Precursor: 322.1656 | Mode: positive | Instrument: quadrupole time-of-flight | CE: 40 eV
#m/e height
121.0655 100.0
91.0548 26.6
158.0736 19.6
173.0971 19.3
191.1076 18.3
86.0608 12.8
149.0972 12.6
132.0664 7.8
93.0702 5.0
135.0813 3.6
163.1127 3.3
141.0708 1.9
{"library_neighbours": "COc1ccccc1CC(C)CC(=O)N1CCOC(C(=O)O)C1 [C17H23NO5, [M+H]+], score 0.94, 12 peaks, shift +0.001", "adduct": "[M+H]+", "candidate_formulas": "C17H23NO5 (+2.2 ppm), C10H21ClFN9 (-2.9 ppm), C12H24ClF4N3 (-3.6 ppm), C15H28FNOS2 (-4.1 ppm), C10H20FN7O4 (+7.0 ppm); 26 CHNOPSFCl formulas within 10 ppm", "formula": "C17H23NO5", "smiles": "COc1ccccc1CC(C)CC(=O)N1CCOCC1C(=O)O"}
